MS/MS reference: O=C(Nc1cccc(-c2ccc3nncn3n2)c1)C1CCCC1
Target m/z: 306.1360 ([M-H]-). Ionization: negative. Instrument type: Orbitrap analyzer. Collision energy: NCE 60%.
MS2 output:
92.0250 6
119.0360 100 C5H3N4-
181.0642 6
208.0513 9
209.0704 5 C11H7N5-
210.0781 25 C11H8N5-
213.1030 7
306.1359 8 C17H16N5O-
